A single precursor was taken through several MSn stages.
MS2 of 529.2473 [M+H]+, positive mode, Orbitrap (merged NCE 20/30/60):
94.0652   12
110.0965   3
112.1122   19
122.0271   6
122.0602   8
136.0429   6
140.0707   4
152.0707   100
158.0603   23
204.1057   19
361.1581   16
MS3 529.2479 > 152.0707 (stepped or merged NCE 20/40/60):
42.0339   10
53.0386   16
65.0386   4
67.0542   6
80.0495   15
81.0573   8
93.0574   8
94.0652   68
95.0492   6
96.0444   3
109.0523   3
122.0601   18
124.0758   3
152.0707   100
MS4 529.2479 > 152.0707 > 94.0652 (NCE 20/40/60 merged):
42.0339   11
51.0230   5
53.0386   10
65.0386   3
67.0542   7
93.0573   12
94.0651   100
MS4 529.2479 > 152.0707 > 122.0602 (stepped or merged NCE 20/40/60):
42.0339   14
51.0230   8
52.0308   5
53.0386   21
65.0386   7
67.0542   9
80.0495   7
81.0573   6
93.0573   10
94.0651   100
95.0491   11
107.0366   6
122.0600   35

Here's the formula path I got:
C27H37N4O5S+ -(C19H27N3O3S)-> C8H10NO2+ -(C2H2O2)-> C6H8N+
C27H37N4O5S+ -(C19H27N3O3S)-> C8H10NO2+ -(CH2O)-> C7H8NO+
Molecular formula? C27H36N4O5S. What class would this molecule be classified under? Indolecarboxylic acids and derivatives. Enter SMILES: CCS(=O)(=O)N1CCC(C(C)n2c(C)c(C(=O)NCc3c(OC)cc(C)[nH]c3=O)c3ccccc32)CC1.
